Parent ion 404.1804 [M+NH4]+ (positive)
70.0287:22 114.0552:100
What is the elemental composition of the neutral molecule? C20H22N2O6
Best-matching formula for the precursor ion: C20H26N3O6+
Fragment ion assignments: 114.0552 C5H8NO2+, 70.0287 C3H4NO+
Precursor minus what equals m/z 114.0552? C15H18N2O4
Annotation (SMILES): O=C(Oc1cccc2c(OC(=O)N3CCOCC3)cccc12)N1CCOCC1
Identity: 5-(morpholine-4-carbonyloxy)naphthalen-1-yl morpholine-4-carboxylate
Which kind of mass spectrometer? Bruker timsTOF Pro 2
Collision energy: 40 eV
Collision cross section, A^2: 199.0
